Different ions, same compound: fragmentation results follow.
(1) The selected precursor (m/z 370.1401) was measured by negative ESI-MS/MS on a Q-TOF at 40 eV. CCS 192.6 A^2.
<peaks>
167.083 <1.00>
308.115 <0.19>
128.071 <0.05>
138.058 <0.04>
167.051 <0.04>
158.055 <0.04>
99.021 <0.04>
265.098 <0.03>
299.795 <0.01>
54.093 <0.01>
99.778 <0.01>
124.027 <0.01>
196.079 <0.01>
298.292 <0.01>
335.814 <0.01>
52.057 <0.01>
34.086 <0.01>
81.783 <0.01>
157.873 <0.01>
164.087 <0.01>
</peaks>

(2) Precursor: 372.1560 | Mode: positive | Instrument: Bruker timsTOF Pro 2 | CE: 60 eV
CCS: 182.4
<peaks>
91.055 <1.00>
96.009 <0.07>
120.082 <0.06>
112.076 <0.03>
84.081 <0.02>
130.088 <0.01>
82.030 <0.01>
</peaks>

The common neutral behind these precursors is 371.1474 from 370.1401 as [M-H]-; 371.1487 from 372.1560 as [M+H]+.
Q: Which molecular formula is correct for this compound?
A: C19H21N3O5
Q: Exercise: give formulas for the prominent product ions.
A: from the [M-H]- precursor, 308.115 C18H16N2O3-; 128.071 C6H10NO2-
Q: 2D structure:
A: O=C(O)C1CCCN(C(=O)Cn2c(=O)ccn(Cc3ccccc3)c2=O)C1
